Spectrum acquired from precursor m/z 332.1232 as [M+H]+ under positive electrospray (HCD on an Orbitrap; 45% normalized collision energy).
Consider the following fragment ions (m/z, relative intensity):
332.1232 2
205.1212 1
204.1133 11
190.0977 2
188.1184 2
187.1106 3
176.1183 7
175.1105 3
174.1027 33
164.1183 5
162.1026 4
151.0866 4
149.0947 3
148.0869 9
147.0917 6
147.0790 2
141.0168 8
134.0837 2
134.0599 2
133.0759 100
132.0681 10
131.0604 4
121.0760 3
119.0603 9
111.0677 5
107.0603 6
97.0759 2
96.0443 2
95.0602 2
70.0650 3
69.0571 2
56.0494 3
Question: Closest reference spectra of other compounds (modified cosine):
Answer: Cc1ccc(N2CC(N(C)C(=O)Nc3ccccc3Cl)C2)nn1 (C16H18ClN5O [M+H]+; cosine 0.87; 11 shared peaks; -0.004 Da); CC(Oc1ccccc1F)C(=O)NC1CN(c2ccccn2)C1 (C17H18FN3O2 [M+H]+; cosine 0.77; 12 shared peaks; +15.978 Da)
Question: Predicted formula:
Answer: C17H18FN3OS
Question: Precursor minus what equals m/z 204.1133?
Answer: C6H5FS
Question: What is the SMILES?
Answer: CN(C(=O)CSc1ccc(F)cc1)C1CN(c2ccccn2)C1
